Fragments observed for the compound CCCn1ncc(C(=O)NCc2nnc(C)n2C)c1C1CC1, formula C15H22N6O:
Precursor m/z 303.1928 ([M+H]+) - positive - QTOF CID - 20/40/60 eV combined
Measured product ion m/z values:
S 30-100%: 149.108 [C9H13N2+] 177.104 [C10H13N2O+] | M 5-30%: 80.051 107.061 [C6H7N2+] 135.056 [C7H7N2O+] 303.193 [C15H23N6O+]
CCS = 179.3
